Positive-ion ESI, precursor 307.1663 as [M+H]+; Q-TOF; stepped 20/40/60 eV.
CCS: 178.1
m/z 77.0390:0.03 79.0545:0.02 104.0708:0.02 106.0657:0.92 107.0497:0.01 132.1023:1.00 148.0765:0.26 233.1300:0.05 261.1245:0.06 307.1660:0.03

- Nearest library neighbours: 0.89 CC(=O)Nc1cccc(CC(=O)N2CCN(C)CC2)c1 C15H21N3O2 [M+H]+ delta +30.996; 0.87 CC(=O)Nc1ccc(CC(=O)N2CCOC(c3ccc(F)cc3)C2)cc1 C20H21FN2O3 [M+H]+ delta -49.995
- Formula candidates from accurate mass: C19H21F3 (-1.7 ppm), C16H22N2O4 (+3.5 ppm), C16H23ClN4 (-6.9 ppm), C11H22F4N2O3 (+7.7 ppm), C7H21F3N8S (+9.2 ppm); 26 CHNOPSFCl formulas within 10 ppm
- Based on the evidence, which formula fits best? C16H22N2O4
- formula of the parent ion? C16H23N2O4+
- Identify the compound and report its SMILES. CCOC(=O)CN(CC)C(=O)Cc1ccc(NC(C)=O)cc1
